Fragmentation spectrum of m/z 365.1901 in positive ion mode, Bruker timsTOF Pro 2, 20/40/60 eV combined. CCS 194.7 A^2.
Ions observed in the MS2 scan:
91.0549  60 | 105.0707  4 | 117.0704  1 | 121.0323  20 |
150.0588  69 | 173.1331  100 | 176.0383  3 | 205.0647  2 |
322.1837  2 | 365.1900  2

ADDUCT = [M+H]+
FORMULA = C19H28N2O3S
SMILES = O=C(NCc1ccc(C2CCCCC2)cc1)N1CCCS(=O)(=O)CC1
